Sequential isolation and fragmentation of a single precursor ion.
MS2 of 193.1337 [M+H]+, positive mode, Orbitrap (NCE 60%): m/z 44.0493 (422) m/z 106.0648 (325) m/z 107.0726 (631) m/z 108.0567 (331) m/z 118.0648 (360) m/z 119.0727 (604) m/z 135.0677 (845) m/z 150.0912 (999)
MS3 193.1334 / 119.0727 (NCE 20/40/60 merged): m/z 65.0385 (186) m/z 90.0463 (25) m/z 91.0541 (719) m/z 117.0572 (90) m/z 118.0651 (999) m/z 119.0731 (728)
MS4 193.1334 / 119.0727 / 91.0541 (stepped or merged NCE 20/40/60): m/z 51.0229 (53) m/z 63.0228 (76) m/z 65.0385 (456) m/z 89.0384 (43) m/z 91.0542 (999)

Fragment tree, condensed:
C11H17N2O+, minus C3H8NO gives C8H9N+, minus CH2N gives C7H7+
formula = C11H16N2O
smiles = c1(N2CCNCC2)cccc(OC)c1
name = 1-(3-Methoxyphenyl)piperazine
